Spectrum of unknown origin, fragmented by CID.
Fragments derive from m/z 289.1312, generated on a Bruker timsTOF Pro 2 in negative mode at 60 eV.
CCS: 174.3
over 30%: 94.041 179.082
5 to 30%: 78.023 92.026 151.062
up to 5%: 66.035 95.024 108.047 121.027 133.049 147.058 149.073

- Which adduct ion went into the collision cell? [M-H]-
- What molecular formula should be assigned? C14H18N4O3
- Which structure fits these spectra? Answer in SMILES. CNC(=O)c1ccc(NC(=O)C2CCOC2C2CC2)nn1
